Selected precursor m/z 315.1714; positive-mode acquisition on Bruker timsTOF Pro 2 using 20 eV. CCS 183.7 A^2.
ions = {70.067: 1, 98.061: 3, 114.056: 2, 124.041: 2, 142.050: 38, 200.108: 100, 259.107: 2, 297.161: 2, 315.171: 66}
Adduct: [M+H]+
Formula: C18H22N2O3
Groups: carboxylic acid, amide, benzene ring, indole, pyrrolidine
Smiles: CC(C)(C)c1ccc2cc(C(=O)N3CCC(C(=O)O)C3)[nH]c2c1
